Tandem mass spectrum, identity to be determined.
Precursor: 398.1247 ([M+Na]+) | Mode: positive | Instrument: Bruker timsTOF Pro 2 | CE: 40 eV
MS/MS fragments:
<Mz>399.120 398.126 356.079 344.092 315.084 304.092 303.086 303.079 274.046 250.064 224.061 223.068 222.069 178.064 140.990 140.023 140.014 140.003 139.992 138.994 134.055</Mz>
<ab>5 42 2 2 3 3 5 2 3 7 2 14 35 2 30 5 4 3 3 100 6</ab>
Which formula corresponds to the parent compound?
C19H22ClN3O3
Translate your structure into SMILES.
Cc1cc(CN(C)C(=O)C2CCCN(C(=O)c3ccc(Cl)cc3)C2)no1
